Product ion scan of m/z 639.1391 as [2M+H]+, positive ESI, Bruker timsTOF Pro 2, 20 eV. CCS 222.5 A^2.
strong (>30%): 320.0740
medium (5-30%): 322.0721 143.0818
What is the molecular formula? C11H17N3O4S2. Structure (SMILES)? C1COCCN1C(=O)NCc1ccc(S(=O)(=O)NC)s1.
